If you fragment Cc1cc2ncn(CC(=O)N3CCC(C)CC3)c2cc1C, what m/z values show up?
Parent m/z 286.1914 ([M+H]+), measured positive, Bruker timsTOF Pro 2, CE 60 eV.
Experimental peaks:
peak                 Product m/z          RelativeIntensity
--------------------------------------------------------------
1                    70.0658              5
2                    77.0383              2
3                    91.0544              2
4                    98.0969              16
5                    105.0700             8
6                    112.1125             18
7                    117.0577             6
8                    131.0614             4
9                    132.0812             12
10                   143.0613             3
11                   144.0686             9
12                   145.0763             9
13                   146.0842             2
14                   157.0769             3
15                   158.0831             6
16                   159.0920             100
17                   187.0867             3
CCS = 173.7
